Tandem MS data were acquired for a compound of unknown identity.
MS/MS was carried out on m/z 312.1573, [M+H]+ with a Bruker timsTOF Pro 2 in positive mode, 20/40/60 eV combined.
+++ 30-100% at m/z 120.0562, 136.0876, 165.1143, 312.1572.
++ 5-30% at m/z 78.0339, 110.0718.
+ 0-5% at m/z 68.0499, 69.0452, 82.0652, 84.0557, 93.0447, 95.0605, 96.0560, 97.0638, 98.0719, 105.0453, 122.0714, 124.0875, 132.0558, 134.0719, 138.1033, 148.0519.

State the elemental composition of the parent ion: C15H18N7O+
Neutral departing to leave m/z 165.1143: C7H5N3O
Best-fit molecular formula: C15H17N7O
Groups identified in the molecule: secondary amine, pyridine
Assigned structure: Cc1nc2n(n1)CC(NCc1nc(-c3cccnc3)no1)CC2
Library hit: 2-methyl-N-{[3-(pyridin-3-yl)-1,2,4-oxadiazol-5-yl]methyl}-5H,6H,7H,8H-[1,2,4]triazolo[1,5-a]pyridin-6-amine
